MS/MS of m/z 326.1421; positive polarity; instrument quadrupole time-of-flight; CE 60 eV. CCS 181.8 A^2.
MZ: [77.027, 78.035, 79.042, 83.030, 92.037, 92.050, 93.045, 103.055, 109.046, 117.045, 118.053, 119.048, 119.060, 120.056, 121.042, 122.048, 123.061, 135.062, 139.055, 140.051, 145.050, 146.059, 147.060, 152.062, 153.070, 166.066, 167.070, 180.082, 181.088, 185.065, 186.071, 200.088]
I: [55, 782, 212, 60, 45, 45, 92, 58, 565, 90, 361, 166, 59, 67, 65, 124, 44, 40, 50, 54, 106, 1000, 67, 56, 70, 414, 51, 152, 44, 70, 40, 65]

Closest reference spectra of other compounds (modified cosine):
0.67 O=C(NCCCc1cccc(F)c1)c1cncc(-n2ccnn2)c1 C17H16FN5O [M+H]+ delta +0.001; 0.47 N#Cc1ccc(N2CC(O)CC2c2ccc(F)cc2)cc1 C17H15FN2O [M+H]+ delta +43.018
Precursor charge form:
[M+H]+
Formula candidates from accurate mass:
C16H23NO4S (+0.1 ppm), C19H20ClN3 (+0.8 ppm), C17H16FN5O (+2.9 ppm), C9H20F5N5S (-3.5 ppm), C13H25Cl2N3O2 (+7.5 ppm); 37 CHNOPSFCl formulas within 10 ppm
Elemental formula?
C17H16FN5O
Peak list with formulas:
180.082 C10H11FNO+, 166.066 C9H9FNO+, 146.059 C9H8NO+, 145.050 C7H5N4+, 121.042 C6H5N2O+, 109.046 C7H6F+, 103.055 C8H7+, 93.045 C5H5N2+
Identify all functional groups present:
amide; benzene ring; pyridine; aryl fluoride
Tentative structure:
CC(CNC(=O)c1cncc(-n2ccnn2)c1)c1ccc(F)cc1
